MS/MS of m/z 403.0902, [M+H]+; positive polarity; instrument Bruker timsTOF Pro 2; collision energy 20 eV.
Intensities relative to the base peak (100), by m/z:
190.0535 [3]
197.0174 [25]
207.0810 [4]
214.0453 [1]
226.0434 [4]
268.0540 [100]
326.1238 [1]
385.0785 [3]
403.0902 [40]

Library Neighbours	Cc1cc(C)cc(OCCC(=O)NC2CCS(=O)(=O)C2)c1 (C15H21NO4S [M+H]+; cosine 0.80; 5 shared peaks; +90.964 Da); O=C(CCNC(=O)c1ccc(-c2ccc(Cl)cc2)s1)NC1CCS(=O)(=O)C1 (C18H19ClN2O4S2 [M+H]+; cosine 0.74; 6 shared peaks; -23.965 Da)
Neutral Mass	402.0816
Candidate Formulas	C14H21ClF2N2O5S (+0.4 ppm), C13H20ClFN2O9 (-3.0 ppm), C17H20ClFN2O4S (+3.2 ppm); 232 CHNOPSFCl formulas within 10 ppm
Formula	C17H20ClFN2O4S
Fragments	385.0785 C17H19ClFN2O3S+, 268.0540 C13H12ClFNO2+, 226.0434 C11H10ClFNO+
Neutral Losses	H2O (water) to 385.0785
Groups	amide; sulfone; benzene ring; aryl fluoride; aryl chloride
Smiles	O=C(CCNC(=O)C1CC1c1c(F)cccc1Cl)NC1CCS(=O)(=O)C1
